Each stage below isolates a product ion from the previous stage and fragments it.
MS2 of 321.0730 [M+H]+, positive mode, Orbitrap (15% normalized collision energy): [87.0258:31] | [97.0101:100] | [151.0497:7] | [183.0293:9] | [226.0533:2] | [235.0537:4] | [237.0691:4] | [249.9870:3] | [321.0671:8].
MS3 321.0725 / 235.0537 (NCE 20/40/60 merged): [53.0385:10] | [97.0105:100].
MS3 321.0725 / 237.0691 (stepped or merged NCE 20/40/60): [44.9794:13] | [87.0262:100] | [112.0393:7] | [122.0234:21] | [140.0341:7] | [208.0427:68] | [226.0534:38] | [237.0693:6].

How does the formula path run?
C15H17N2O2S2+, minus C4H6S gives C11H11N2O2S+
C15H17N2O2S2+, minus C4H4S gives C11H13N2O2S+
- Molecular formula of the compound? C15H16N2O2S2
- Structural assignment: O=C(NCc1cccs1)c1cccnc1OC1CCSC1
